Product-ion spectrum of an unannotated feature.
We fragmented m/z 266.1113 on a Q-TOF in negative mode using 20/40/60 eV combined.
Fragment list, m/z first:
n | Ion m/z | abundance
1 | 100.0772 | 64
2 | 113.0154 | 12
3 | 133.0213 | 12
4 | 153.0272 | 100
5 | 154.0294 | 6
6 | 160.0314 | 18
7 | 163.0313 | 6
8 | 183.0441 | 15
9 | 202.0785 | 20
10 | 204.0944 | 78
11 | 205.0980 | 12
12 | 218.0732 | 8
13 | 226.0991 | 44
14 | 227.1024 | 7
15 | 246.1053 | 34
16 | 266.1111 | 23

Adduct [M-H]- -> M = 266.1113 + 1.0073 = 267.1186 Da
There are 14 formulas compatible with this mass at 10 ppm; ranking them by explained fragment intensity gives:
C13H15F2N3O +1.0 ppm, 81%
C8H18FN5O2S +7.7 ppm, 71%
C6H12F3N9 +6.7 ppm, 54%
C9H22N3O2PS +5.8 ppm, 44%
C16H14FN3 +5.2 ppm, 43%
We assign C13H15F2N3O, which fits the MS/MS peaks best (+1.0 ppm; RDBE = 7).
Main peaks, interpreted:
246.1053 C13H13FN3O-, loss of hydrogen fluoride (FH)
226.0991 C13H12N3O-, loss of F2H2
204.0944 C11H11FN3-, loss of C2H3FO
153.0272 C7H3F2N2-, loss of C6H11NO
100.0772 C5H10NO-, loss of C8H4F2N2
Confirmed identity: 3-[(4-cyano-2,6-difluorophenyl)amino]-N-propylpropanamide, C13H15F2N3O, CCCNC(=O)CCNc1c(F)cc(C#N)cc1F
